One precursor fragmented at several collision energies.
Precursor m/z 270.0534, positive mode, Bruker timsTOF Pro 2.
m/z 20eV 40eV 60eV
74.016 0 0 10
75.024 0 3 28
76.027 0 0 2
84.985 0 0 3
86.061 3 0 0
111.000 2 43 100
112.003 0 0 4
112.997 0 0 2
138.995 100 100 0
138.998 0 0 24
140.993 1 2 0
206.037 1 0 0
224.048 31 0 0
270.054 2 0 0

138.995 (C7H4ClO+) rules the low-energy spectrum, and 111.000 (C6H4Cl+) rules the high-energy one.
Q: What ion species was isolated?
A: [M+H]+
Q: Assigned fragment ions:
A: 224.048 C11H11ClNO2+, 138.995 C7H4ClO+, 111.000 C6H4Cl+, 75.024 C6H3+
Q: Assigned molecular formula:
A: C12H12ClNO4
Q: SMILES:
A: O=C(NC1CCOC1C(=O)O)c1ccccc1Cl
